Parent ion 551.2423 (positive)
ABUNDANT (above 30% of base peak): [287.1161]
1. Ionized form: [2M+Na]+
2. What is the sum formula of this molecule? C17H16N2O
3. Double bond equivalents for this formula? 11
4. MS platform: Bruker timsTOF Pro 2
5. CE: 20 eV
6. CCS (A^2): 285.0
